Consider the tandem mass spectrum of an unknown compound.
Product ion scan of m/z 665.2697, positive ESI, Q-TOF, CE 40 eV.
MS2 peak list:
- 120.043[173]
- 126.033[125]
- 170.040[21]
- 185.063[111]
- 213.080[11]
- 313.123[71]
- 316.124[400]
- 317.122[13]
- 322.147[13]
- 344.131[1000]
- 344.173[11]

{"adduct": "[2M+Na]+", "formula": "C15H17F2N5O", "smiles": "CC1(CC(F)F)CN(C(=O)Cn2nnnc2-c2ccccc2)C1"}
